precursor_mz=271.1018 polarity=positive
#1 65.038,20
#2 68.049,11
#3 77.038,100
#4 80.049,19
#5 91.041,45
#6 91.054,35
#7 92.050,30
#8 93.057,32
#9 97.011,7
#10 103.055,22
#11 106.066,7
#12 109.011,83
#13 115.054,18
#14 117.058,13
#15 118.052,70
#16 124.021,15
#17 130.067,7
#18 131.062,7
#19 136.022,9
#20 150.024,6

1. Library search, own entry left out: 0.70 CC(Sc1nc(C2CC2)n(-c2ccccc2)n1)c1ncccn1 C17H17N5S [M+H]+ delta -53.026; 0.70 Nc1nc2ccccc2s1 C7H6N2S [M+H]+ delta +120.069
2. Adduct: [M+H]+
3. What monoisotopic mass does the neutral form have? 270.0939
4. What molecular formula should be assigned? C14H14N4S
5. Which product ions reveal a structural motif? 77.038 = phenyl
6. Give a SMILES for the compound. c1cccc(-n2nc(SCCC#N)nc2C2CC2)c1
7. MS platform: Bruker timsTOF Pro 2
8. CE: 60 eV
9. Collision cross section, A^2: 159.5
